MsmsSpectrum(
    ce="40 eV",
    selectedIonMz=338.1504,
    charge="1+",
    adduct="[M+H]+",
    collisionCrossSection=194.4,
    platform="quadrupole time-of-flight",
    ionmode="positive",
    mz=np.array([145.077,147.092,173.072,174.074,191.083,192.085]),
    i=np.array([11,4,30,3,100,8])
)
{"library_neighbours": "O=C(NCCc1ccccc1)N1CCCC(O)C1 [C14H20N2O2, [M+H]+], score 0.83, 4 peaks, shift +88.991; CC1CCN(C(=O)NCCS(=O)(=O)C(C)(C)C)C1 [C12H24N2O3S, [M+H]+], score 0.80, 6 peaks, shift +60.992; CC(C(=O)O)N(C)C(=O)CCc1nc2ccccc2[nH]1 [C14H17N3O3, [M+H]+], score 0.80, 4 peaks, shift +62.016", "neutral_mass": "337.1426", "candidate_formulas": "C11H21ClFN7O2 (+0.6 ppm), C12H19N9OS (-0.6 ppm), C19H19N3O3 (+1.4 ppm), C16H23ClF3NO (+3.3 ppm); 50 CHNOPSFCl formulas within 10 ppm", "formula": "C19H19N3O3", "fragments": "191.083 C10H11N2O2+, 173.072 C10H9N2O+, 147.092 C9H11N2+, 145.077 C9H9N2+", "smiles": "Cc1nc2cc(C(=O)OCC(=O)NCc3ccccc3)ccc2n1C"}
